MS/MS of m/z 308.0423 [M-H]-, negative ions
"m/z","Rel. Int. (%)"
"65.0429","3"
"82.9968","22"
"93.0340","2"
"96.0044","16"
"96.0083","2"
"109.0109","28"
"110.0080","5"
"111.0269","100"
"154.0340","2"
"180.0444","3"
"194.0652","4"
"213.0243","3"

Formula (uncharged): C14H15NO3S2
Composition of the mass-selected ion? C14H14NO3S2-
For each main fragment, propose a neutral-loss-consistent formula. 111.0269 C6H7S-; 109.0109 C6H5S-; 82.9968 C4H3S-
Which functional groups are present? carboxylic acid, amide, thiophene
Putative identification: 3-[(2,5-dimethylthiophen-3-yl)formamido]-3-(thiophen-2-yl)propanoic acid
Deduced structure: Cc1cc(C(=O)NC(CC(=O)O)c2cccs2)c(C)s1
Which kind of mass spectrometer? Bruker timsTOF Pro 2
Energy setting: 60 eV
CCS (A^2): 176.1
